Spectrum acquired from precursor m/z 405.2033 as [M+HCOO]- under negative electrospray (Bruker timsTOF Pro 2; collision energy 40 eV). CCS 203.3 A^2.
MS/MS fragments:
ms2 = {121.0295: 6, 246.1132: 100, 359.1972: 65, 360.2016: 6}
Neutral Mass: 360.2049
Precursor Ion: C21H29N2O6-
Fragments: 359.1972 C20H27N2O4-; 246.1132 C14H16NO3-; 121.0295 C7H5O2-
Neutral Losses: CH2O2 (formic acid from the adduct) to 359.1972
Formula: C20H28N2O4
Rdbe: 8
Groups: amide; benzene ring; morpholine
Smiles: CC(C)(C)CNC(=O)c1ccc(C(=O)N2CCOCC23CCOC3)cc1
Name: N-(2,2-dimethylpropyl)-4-{2,9-dioxa-6-azaspiro[4.5]decane-6-carbonyl}benzamide
